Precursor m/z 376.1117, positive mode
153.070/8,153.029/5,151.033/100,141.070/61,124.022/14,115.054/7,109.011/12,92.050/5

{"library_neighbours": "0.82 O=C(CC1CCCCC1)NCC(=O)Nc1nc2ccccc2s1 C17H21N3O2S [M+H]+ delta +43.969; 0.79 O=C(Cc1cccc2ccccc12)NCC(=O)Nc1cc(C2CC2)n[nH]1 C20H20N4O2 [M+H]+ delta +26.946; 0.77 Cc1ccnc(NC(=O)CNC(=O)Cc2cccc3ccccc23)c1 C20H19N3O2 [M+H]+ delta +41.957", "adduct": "[M+H]+", "candidate_formulas": "C21H17N3O2S (+0.7 ppm), C12H16F2N7O3P (+6.4 ppm), C19H16F3N3S (+7.3 ppm), C15H17ClF3N5O (-7.9 ppm); 123 CHNOPSFCl formulas within 10 ppm", "formula": "C21H17N3O2S", "fragments": "153.070 C12H9+, 151.033 C7H7N2S+, 141.070 C11H9+", "smiles": "O=C(Cc1cccc2ccccc12)NCC(=O)Nc1nc2ccccc2s1", "instrument": "Bruker timsTOF Pro 2", "collision_energy": "60 eV", "ccs": "187.7"}
